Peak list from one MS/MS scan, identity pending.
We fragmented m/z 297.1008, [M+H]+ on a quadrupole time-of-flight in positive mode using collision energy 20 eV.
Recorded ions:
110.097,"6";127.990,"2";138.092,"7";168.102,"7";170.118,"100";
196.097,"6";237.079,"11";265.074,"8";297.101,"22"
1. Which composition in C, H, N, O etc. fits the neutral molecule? C14H17ClN2O3
2. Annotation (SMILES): COC(=O)C12CCCC1CN(C(=O)c1cc(Cl)c[nH]1)C2
